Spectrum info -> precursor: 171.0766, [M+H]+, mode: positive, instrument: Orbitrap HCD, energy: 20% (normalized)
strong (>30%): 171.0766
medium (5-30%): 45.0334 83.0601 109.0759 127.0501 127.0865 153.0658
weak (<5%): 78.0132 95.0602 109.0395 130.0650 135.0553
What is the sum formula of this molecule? C7H10N2O3
What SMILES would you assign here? Cc1nn(CCO)cc1C(=O)O
